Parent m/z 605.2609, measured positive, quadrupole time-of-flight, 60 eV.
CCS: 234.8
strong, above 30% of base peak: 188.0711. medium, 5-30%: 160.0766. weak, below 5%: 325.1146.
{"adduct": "[2M+H]+", "formula": "C16H18N2O4", "fragments": "188.0711 C11H10NO2+, 160.0766 C10H10NO+", "rdbe": "9", "smiles": "O=C(COC(=O)c1cccc(N2CCCC2=O)c1)NC1CC1"}
